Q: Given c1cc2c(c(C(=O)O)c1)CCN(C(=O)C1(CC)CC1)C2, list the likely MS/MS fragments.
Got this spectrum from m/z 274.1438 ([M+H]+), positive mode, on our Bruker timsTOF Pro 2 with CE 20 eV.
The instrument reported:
274.145: 100, 256.134: 8, 246.149: 15, 204.066: 45, 176.071: 31, 162.058: 6, 161.061: 25, 117.071: 29, 97.065: 2
